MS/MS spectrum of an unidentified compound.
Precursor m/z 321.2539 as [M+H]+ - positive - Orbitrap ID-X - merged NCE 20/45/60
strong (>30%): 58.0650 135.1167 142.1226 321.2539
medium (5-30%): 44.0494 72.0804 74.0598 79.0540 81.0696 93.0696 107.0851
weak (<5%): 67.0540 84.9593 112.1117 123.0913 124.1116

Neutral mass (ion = [M+H]+): 321.2539 - 1.0073 = 320.2466 Da.
5 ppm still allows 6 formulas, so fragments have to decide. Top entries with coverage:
C19H32N2O2 +0.8 ppm, 99%
C12H32N8S -1.4 ppm, 35%
C16H33FN2O3 -2.8 ppm, 64%
C14H33ClN6 +3.4 ppm, 27%
C17H37O3P -4.4 ppm, 0%
The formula C19H32N2O2 best accounts for the observed fragments, at +0.8 ppm and RDBE 5.
MS2 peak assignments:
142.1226 C8H16NO+, loss of C11H17NO
135.1167 C10H15+, loss of C9H18N2O2
93.0696 C7H9+, loss of C12H24N2O2
81.0696 C6H9+, loss of C13H24N2O2
79.0540 C6H7+, loss of C13H26N2O2
72.0804 C4H10N+, loss of C15H23NO2
58.0650 C3H8N+, loss of C16H25NO2
Substructures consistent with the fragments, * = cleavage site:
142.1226 *CN(C)CC1CCCC1O
135.1167 *C12CC3CC(CC(C3)C1)C2
81.0696 *CC1CCCC1*
79.0540 *CC1CCCC1*
Annotation: CN(CC(=O)NC12CC3CC(CC(C3)C1)C2)CC1CCCC1O, C19H32N2O2
